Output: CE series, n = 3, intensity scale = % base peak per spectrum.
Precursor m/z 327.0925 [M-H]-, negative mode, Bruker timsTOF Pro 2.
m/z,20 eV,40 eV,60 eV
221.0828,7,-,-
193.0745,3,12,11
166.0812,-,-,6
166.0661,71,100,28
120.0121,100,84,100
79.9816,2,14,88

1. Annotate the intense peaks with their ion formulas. 120.0121 C3H6NO2S-; 79.9816 H2NO2S-
2. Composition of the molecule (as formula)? C16H16N4O2S
3. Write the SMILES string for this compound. O=S(=O)(NCc1cn(-c2cccc3ccccc23)nn1)C1CC1
